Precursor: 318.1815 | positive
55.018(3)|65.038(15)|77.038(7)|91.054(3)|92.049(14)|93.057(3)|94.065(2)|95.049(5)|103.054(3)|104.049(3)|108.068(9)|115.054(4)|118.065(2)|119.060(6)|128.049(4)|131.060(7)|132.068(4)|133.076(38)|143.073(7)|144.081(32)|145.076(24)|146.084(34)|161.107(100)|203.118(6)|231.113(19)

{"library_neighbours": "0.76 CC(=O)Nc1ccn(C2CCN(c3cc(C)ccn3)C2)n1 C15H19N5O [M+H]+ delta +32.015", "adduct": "[M+H]+", "neutral_mass": "317.1739", "candidate_formulas": "C17H23N3O3 (+0.9 ppm), C14H27ClF3NO (+2.8 ppm), C11H24N7O2P (+4.1 ppm), C16H28ClNO3 (-4.9 ppm); 14 CHNOPSFCl formulas within 5 ppm", "formula": "C17H23N3O3", "fragments": "161.107 C10H13N2+; 146.084 C9H10N2+; 145.076 C9H9N2+; 144.081 C10H10N+; 133.076 C8H9N2+", "rdbe": "8", "smiles": "CC1(C)Nc2ccccc2N(CCC(=O)N2CCOCC2)C1=O", "instrument": "Orbitrap ID-X, MSn scans merged into one pseudo-MS2", "collision_energy": "merged NCE 20/30/40/60"}
